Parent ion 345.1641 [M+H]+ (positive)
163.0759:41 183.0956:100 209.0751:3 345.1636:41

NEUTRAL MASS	344.1558
CANDIDATE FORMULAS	C11H26ClFN6OS (+2.0 ppm), C19H24N2O2S (+2.8 ppm), C16H23ClF2N4 (-3.2 ppm), C11H20N8O5 (+3.4 ppm); 64 CHNOPSFCl formulas within 10 ppm
FORMULA	C19H24N2O2S
FRAGMENTS	183.0956 C9H15N2S+, 163.0759 C10H11O2+
SMILES	Cc1cnc(C2CCN(C(=O)c3ccc(C(C)C)cc3O)CC2)s1
INSTRUMENT	Bruker timsTOF Pro 2
COLLISION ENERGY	20 eV
CCS	182.6
